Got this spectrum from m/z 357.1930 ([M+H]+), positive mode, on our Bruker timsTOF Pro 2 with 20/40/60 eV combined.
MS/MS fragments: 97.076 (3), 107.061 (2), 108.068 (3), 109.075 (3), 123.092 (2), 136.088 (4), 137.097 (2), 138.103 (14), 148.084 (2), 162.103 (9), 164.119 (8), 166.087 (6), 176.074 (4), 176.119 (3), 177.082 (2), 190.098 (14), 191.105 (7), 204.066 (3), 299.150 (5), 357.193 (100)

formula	C19H24N4O3
groups	lactam, methoxy, aniline nitrogen, benzene ring, pyrimidine
name	1-(3,5-dimethoxyphenyl)-3-[(2,6-dimethylpyrimidin-4-yl)(methyl)amino]pyrrolidin-2-one
smiles	COc1cc(OC)cc(N2CCC(N(C)c3cc(C)nc(C)n3)C2=O)c1
